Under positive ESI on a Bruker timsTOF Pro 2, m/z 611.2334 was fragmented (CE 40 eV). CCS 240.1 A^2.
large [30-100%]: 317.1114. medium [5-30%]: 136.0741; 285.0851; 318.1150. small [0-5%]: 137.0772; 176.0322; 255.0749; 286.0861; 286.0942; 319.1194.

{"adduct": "[2M+Na]+", "formula": "C14H18N2O5", "rdbe": "7", "smiles": "COCC1(C(=O)O)CCCN1C(=O)c1ccc(OC)nc1"}
